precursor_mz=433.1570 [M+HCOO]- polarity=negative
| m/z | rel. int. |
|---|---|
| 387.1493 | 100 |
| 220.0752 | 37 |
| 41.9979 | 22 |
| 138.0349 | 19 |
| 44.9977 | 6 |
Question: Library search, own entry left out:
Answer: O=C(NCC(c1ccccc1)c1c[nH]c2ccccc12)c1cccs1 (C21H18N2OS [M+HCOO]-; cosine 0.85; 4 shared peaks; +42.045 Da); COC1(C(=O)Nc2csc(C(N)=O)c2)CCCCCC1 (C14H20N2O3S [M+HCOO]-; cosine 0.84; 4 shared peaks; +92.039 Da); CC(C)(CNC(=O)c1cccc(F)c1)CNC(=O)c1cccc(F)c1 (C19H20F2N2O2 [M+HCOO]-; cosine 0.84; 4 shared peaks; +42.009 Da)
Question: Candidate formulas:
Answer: C24H21FN2O2 (+0.2 ppm), C17H26F5O2P (-0.7 ppm), C16H31ClF2N2S2 (+0.7 ppm), C16H28N4O3S2 (-3.8 ppm), C10H26FN8O3PS (+4.6 ppm); 59 CHNOPSFCl formulas within 5 ppm
Question: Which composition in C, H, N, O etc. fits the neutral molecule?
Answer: C24H21FN2O2
Question: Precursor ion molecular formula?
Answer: C25H22FN2O4-
Question: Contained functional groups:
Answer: amide, methoxy, benzene ring, indole, aryl fluoride
Question: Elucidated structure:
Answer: COc1ccc(C(CNC(=O)c2ccc(F)cc2)c2c[nH]c3ccccc23)cc1
Question: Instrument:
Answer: Orbitrap ID-X
Question: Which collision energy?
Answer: merged NCE 15/20/60
